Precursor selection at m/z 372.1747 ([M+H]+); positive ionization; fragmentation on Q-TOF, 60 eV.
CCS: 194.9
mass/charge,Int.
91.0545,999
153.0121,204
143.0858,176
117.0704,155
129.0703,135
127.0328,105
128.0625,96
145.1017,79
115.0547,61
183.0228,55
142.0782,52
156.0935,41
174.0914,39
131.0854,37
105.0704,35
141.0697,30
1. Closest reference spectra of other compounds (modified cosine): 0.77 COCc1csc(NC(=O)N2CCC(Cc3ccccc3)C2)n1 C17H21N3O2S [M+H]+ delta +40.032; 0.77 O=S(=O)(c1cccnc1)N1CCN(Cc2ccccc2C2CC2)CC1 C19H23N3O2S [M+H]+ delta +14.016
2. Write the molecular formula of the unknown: C20H25N3O2S
3. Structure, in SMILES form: CC(C)C1C(c2ccccc2)CCN1C(=O)Nc1nc2c(s1)COCC2
